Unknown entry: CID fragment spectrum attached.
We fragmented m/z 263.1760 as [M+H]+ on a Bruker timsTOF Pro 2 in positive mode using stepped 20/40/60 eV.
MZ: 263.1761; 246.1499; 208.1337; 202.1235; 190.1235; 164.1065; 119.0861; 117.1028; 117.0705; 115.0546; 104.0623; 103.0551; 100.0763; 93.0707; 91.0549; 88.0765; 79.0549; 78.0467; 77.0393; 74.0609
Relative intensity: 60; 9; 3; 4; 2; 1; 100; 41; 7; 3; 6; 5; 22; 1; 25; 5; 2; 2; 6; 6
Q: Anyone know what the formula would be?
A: C15H22N2O2
Q: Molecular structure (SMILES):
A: Cc1ccc(C)c(CC(=O)N2CCOC(CN)C2)c1
